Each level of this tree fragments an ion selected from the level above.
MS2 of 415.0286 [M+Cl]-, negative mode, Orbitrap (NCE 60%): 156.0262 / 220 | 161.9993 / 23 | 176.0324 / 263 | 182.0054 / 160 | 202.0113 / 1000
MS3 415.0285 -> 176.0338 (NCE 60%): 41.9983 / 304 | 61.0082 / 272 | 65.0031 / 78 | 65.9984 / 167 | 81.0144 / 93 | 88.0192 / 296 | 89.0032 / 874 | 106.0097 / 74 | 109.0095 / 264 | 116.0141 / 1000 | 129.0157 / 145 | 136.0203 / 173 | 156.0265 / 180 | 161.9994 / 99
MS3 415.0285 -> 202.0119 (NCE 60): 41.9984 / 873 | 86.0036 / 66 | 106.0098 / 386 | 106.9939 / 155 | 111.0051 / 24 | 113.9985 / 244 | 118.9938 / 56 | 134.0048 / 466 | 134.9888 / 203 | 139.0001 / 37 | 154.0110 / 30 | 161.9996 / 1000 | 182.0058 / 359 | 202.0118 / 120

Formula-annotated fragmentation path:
C15H10ClF6N2O3- -(C7H7ClF3NO)-> C8H3F3NO2-
FORMULA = C15H10F6N2O3
SMILES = O=C(Nc1cc(C(F)(F)F)ccc1O)Nc1cc(C(F)(F)F)ccc1O
